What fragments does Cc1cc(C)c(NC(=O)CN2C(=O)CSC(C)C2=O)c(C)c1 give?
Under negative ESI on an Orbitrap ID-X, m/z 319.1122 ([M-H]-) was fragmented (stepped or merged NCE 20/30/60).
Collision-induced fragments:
41.998, 0.16
96.045, 0.05
101.006, 0.06
109.017, 0.09
110.024, 0.27
124.040, 0.35
134.098, 0.07
208.079, 0.06
217.097, 0.23
277.100, 0.09
285.123, 1.00
319.111, 0.19
